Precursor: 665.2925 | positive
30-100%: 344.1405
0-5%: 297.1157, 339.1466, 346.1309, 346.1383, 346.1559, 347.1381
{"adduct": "[2M+Na]+", "neutral_mass": "321.1511", "formula": "C16H23N3O2S", "instrument": "Bruker timsTOF Pro 2", "collision_energy": "60 eV", "ccs": "249.1"}
